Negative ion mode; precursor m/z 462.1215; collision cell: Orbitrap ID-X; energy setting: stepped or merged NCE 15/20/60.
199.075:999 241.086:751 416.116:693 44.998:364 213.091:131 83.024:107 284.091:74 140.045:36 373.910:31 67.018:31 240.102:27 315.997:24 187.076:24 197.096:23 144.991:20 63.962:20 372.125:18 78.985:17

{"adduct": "[M+HCOO]-", "neutral_mass": "417.1246", "candidate_formulas": "C11H22Cl2F5N7 (-0.2 ppm), C21H23NO6S (-3.1 ppm), C17H24F5NOS2 (+3.2 ppm), C14H23ClF3N5O2S (+4.8 ppm); 89 CHNOPSFCl formulas within 5 ppm", "formula": "C21H23NO6S", "smiles": "Cc1coc2c1c(C)cc1oc(=O)c(CC(=O)NC3(C)CCS(=O)(=O)C3)c(C)c12"}
